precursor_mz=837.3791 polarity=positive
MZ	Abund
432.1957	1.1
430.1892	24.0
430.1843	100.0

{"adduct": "[2M+Na]+", "formula": "C22H25N5O3", "fragments": "430.1843 C22H25N5NaO3+", "instrument": "Bruker timsTOF Pro 2", "collision_energy": "40 eV", "ccs": "281.9"}
